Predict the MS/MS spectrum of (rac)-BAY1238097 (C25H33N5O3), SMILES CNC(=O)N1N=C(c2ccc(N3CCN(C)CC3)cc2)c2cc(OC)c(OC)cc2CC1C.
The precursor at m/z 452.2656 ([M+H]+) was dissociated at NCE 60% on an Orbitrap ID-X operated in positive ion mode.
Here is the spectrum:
58.0650:0.74[C3H8N+]  70.0650:0.45[C4H8N+]  160.0759:0.18[C10H10NO+]  176.0710:0.50[C10H10NO2+]  176.1312:0.46[C11H16N2+]
177.0787:1.00[C10H11NO2+]  177.0920:0.28[C11H13O2+]  178.0865:0.20[C10H12NO2+]  189.0787:0.18[C11H11NO2+]  204.1024:0.48[C12H14NO2+]
348.1356:0.21[C20H18N3O3+]  352.2032:0.25[C21H26N3O2+]
